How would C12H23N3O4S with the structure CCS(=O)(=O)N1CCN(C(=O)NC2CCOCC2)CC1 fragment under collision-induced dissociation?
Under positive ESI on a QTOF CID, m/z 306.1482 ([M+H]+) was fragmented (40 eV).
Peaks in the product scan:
intense, >30%: m/z 85.0769; 86.0847; 179.0854
moderate, 5-30%: m/z 87.0924; 112.0638; 113.0715; 205.0649
faint, <5%: m/z 71.0611
